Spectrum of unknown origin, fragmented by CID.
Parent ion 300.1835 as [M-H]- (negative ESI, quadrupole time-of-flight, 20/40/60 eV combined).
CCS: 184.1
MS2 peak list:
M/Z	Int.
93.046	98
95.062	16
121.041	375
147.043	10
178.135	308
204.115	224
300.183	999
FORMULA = C16H23N5O
SMILES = Cc1cc(CC(=O)Nc2cc(C3CCCCCC3)[nH]n2)n[nH]1
NAME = N-(5-cycloheptyl-1H-pyrazol-3-yl)-2-(5-methyl-1H-pyrazol-3-yl)acetamide
